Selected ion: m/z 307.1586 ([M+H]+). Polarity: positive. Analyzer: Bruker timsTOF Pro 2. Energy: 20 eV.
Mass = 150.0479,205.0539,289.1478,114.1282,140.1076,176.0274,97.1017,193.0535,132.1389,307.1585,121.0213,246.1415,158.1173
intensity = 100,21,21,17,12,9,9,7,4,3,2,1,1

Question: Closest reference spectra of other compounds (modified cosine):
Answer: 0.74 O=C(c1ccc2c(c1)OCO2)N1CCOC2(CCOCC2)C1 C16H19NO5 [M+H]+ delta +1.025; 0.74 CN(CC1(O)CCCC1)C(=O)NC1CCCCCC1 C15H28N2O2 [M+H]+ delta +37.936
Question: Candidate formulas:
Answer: C12H20F2N4O3 (+3.2 ppm), C16H23N2O2P (+5.3 ppm), C15H27FOS2 (+8.5 ppm); 26 CHNOPSFCl formulas within 10 ppm
Question: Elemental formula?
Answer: C12H20F2N4O3
Question: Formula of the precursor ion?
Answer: C12H21F2N4O3+
Question: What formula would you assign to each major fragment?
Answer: 289.1478 C12H19F2N4O2+, 205.0539 C6H7F2N4O2+, 150.0479 C4H6F2N3O+, 140.1076 C8H14NO+, 114.1282 C7H16N+
Question: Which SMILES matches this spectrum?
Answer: CCC(CC)C(O)CNC(=O)NCc1nc(C(F)F)no1
